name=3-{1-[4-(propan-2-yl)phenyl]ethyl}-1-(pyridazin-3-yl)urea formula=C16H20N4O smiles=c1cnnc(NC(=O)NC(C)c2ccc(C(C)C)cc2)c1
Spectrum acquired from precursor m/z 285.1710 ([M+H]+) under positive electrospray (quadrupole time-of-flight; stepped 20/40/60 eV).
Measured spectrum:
{147.1176, 999}
{139.0621, 154}
{132.0940, 43}
{122.0357, 35}
{119.0863, 77}
{117.0706, 92}
{105.0707, 144}
{96.0564, 208}
{91.0552, 82}
